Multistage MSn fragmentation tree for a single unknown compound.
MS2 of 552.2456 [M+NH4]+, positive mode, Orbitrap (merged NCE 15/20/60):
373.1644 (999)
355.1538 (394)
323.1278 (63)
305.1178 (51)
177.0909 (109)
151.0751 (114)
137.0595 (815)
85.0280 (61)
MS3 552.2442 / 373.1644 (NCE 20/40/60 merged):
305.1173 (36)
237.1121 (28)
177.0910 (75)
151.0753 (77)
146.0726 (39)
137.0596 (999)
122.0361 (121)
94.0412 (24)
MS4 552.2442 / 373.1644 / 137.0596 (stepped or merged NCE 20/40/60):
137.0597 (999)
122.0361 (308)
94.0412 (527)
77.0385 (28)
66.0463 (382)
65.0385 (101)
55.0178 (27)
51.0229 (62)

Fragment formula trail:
C27H38NO11+, minus C6H13NO5 gives C21H25O6+, minus C13H16O4 gives C8H9O2+
Q: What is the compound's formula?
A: C27H34O11
Q: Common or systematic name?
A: Styraxlignolide f
Q: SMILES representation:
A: COc1ccc(CC2C(=O)OCC2Cc2ccc(OC3OC(CO)C(O)C(O)C3O)c(OC)c2)cc1OC
Q: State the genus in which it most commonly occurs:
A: Styrax
